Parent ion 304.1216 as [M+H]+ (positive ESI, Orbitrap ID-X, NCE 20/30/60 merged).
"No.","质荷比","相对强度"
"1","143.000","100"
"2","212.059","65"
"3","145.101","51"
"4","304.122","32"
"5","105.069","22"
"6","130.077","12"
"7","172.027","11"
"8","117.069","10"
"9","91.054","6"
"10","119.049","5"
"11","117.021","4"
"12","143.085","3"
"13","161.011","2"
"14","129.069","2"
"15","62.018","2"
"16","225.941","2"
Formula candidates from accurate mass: C11H15F2N5O3 (+0.1 ppm), C12H19FN3O3P (-1.6 ppm), C16H18ClN3O (+1.6 ppm), C14H17N5OS (-3.5 ppm), C10H19F2NO7 (+4.5 ppm); 17 CHNOPSFCl formulas within 5 ppm. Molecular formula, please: C16H18ClN3O. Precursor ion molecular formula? C16H19ClN3O+. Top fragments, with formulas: 212.059 C9H11ClN3O+; 172.027 C6H7ClN3O+; 145.101 C11H13+; 143.000 C5H4ClN2O+; 130.077 C10H10+; 117.069 C9H9+; 105.069 C8H9+; 91.054 C7H7+. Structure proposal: C(=O)(c1c(Cl)cnn1C)N1CCCC1c1ccccc1C. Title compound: 4-CHLORO-1-METHYL-5-[2-(2-METHYLPHENYL)PYRROLIDINE-1-CARBONYL]-1H-PYRAZOLE.
